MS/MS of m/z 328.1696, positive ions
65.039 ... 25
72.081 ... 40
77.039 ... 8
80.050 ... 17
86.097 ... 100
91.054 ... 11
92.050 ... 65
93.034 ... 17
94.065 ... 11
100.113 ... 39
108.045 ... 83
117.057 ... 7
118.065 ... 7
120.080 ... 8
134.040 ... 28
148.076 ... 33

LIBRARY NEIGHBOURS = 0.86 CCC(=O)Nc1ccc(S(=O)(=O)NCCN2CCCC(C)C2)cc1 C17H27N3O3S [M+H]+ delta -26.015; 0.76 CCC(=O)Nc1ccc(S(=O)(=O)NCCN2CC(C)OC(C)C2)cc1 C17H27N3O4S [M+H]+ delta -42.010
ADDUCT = [M+H]+
NEUTRAL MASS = 327.1617
CANDIDATE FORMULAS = C15H25N3O3S (+2.0 ppm), C16H18FN7 (+4.7 ppm), C15H28ClF2NS (+7.4 ppm), C12H21N7O4 (-9.7 ppm); 35 CHNOPSFCl formulas within 10 ppm
FORMULA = C15H25N3O3S
FRAGMENTS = 92.050 C6H6N+; 86.097 C5H12N+; 72.081 C4H10N+
SMILES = O=S(=O)(NCCN(CC)CC)c1ccc(NC(=O)CC)cc1
INSTRUMENT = Bruker timsTOF Pro 2
COLLISION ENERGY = 60 eV
CCS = 182.8
